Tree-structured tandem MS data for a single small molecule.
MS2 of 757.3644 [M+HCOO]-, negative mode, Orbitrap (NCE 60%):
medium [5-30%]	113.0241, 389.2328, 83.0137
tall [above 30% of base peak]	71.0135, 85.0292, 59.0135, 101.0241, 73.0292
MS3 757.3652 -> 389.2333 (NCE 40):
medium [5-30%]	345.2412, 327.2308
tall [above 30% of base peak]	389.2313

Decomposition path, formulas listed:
C37H57O16- -(C14H24O11)-> C23H33O5-
Suggest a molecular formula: C36H56O14. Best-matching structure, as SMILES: COC1C(O)C(C)OC(OC2C(CO)OC(OC3CC(O)C4(C)C(CCC5C4CCC4(C)C(C6=CC(=O)OC6)CCC54O)C3)C(O)C2O)C1O.
